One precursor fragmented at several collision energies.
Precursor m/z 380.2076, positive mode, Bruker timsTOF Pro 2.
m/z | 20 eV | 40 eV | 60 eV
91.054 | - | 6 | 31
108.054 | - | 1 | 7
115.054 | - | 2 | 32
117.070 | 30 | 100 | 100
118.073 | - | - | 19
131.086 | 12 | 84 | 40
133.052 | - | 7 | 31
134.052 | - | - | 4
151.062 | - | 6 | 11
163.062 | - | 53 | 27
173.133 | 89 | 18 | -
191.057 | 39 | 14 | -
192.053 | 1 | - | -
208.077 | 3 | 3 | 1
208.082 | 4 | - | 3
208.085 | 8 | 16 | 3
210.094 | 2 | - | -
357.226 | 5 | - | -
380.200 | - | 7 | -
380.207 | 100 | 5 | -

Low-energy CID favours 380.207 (C21H26N5O2+), whereas high-energy CID favours 117.070 (C9H9+).
Question: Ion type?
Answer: [M+H]+
Question: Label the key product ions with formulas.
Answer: 191.057 C8H7N4O2+; 173.133 C13H17+; 163.062 C7H7N4O+; 151.062 C6H7N4O+; 133.052 C6H5N4+; 131.086 C10H11+; 117.070 C9H9+; 115.054 C9H7+
Question: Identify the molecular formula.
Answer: C21H25N5O2
Question: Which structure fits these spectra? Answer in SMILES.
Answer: Cn1ncc2c(=O)n(CC(=O)NC3CC(C)(C)CCc4ccccc43)cnc21
